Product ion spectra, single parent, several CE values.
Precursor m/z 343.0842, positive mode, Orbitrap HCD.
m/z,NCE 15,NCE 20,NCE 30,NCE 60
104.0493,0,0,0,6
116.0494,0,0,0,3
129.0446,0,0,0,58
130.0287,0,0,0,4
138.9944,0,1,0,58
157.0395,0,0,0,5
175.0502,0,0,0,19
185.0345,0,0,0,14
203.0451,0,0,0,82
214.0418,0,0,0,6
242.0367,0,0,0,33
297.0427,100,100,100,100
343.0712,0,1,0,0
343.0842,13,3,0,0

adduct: [M+H]+
formula: C18H15ClN2O3
smiles: CCOC(=O)c1c(N)c(C(=O)c2ccc(Cl)cc2)n2ccccc12
name: ethyl 2-amino-3-(4-chlorobenzoyl)-1-indolizinecarboxylate
